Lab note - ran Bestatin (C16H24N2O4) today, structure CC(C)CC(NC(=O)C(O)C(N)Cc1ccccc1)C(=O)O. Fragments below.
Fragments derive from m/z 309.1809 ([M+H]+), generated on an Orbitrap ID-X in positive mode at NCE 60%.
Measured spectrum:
86.096 ... 12% C5H12N+
91.054 ... 8% C7H7+
93.070 ... 5% C7H9+
103.054 ... 16% C8H7+
105.070 ... 2% C8H9+
115.054 ... 3% C9H7+
120.081 ... 100% C8H10N+
133.065 ... 2% C9H9O+
